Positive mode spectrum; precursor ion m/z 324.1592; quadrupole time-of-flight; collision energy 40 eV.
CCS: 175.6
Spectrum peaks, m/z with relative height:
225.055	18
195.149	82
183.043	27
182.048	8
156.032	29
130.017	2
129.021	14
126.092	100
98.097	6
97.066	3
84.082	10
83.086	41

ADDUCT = [M+H]+
FORMULA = C15H22ClN5O
SMILES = CC1CCN(C(=O)N2CCN(c3ncncc3Cl)CC2)CC1
